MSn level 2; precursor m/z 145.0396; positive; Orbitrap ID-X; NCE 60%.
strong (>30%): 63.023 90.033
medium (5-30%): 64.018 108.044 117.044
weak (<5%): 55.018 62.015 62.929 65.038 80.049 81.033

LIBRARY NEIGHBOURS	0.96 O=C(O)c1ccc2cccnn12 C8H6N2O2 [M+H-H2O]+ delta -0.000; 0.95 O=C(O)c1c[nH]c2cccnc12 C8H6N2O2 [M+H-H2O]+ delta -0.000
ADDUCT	[M+H-H2O]+
CANDIDATE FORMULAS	C8H6N2O2 (-0.2 ppm)
FORMULA	C8H6N2O2
